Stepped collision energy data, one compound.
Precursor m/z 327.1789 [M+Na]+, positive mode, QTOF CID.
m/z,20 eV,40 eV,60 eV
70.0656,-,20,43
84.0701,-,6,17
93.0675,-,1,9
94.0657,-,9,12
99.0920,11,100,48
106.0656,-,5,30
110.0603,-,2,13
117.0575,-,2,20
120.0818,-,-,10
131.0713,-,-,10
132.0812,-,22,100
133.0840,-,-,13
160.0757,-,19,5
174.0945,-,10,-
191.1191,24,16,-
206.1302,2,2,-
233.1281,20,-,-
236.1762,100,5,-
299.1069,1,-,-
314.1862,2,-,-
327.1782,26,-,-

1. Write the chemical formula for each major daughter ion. 236.1762 C13H22N3O+; 191.1191 C11H15N2O+; 160.0757 C10H10NO+; 120.0818 C8H10N+; 110.0603 C6H8NO+; 106.0656 C7H8N+; 99.0920 C5H11N2+; 94.0657 C6H8N+
2. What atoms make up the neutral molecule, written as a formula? C16H24N4O2
3. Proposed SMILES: C1C=CCC(CNC(=O)N2CCN(Cc3ccon3)CC2)C1
